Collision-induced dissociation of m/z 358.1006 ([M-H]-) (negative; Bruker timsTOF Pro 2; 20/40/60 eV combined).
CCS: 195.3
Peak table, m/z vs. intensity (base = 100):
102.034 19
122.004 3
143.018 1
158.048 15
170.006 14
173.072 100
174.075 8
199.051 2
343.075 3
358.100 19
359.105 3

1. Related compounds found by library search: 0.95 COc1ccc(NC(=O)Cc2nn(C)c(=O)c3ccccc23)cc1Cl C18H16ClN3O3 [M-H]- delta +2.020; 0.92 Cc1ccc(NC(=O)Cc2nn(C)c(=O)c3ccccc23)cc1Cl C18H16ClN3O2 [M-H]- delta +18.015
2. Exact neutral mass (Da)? 359.1081
3. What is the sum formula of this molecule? C18H15F2N3O3
4. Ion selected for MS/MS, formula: C18H14F2N3O3-
5. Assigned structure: COc1c(F)cc(NC(=O)Cc2nn(C)c(=O)c3ccccc23)cc1F
